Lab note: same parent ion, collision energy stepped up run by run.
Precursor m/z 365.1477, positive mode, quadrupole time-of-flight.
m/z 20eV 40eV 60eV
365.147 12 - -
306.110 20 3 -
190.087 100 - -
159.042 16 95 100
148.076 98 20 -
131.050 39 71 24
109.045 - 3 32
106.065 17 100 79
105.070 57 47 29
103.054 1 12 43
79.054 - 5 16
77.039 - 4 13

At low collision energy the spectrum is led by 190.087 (C11H12NO2+); at high energy, 159.042 (C8H6F3+) takes over.
Question: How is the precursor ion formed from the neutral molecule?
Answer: [M+H]+
Question: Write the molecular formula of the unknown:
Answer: C19H19F3N2O2
Question: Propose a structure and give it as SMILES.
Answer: CC(=O)NC(CC(=O)NCc1ccc(C(F)(F)F)cc1)c1ccccc1
